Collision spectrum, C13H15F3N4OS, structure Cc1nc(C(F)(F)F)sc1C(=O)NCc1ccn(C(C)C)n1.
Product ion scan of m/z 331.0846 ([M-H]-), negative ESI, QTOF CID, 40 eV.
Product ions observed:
HIGH [>30%] at m/z 70.9961	165.9938 [C5H3F3NS-].
CCS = 180.0
